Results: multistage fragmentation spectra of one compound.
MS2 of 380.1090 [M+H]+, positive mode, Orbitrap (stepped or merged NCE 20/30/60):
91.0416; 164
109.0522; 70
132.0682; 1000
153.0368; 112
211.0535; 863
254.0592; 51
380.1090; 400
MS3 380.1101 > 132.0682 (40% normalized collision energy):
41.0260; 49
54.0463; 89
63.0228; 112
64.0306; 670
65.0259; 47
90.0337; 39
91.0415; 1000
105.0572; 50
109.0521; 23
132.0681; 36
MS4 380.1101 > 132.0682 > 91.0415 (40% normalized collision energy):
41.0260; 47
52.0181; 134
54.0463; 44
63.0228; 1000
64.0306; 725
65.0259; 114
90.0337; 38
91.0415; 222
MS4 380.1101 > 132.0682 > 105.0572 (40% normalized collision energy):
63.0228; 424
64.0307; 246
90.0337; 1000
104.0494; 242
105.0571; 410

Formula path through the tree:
C17H22N3O3S2+ -(C9H14NO3S2)-> C8H8N2+ -(C2H3N)-> C6H5N+
C17H22N3O3S2+ -(C9H14NO3S2)-> C8H8N2+ -(CHN)-> C7H7N+
formula	C17H21N3O3S2
smiles	CCCc1cc(C(=O)NN=C(C)c2ccc(NS(C)(=O)=O)cc2)cs1
